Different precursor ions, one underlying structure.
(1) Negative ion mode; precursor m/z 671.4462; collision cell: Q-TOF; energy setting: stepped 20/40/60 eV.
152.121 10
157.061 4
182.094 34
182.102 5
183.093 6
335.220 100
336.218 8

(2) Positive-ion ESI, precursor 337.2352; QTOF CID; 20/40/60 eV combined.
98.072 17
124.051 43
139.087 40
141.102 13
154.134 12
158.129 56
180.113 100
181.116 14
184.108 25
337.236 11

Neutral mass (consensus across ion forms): 336.2267 from 671.4462 as [2M-H]-, 336.2279 from 337.2352 as [M+H]+
- Identify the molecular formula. C16H28N6O2
- Which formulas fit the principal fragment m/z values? from the [2M-H]- precursor, 335.220 C16H27N6O2-; 182.094 C8H12N3O2-; 152.121 C8H14N3-
- Deduced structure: Cn1nc(C(C)(C)C)cc1NC(=O)NC1CCN(CC(N)=O)CC1
